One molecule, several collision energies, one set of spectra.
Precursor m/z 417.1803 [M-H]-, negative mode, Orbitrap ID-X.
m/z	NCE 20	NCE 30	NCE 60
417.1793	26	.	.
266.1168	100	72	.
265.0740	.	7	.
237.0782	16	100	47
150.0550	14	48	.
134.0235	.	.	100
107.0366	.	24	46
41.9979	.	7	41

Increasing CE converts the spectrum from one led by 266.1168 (C17H16NO2-) to one led by 134.0235 (C7H4NO2-).
Q: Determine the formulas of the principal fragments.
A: 266.1168 C17H16NO2-; 237.0782 C15H11NO2-; 150.0550 C8H8NO2-; 134.0235 C7H4NO2-; 107.0366 C6H5NO-; 41.9979 CNO-
Q: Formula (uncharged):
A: C25H26N2O4
Q: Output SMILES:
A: c1ccccc1CC(NC(=O)c1ccc(OC)cc1)C(=O)Nc1ccc(OCC)cc1
